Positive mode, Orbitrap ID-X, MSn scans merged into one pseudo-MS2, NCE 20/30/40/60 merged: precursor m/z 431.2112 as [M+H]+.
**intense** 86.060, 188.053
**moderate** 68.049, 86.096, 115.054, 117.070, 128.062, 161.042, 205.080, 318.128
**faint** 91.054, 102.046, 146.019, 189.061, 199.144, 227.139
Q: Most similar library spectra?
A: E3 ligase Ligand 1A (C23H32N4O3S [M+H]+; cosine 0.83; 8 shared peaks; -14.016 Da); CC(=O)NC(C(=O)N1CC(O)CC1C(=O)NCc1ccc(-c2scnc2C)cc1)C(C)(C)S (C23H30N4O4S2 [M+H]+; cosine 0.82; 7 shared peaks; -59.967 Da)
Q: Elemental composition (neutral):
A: C22H30N4O3S
Q: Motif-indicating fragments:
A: 91.054 = benzyl/tropylium
Q: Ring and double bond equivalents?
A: 10
Q: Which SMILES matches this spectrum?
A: Cc1ncsc1-c1ccc(CNC(=O)C2CC(O)CN2C(=O)C(N)C(C)(C)C)cc1
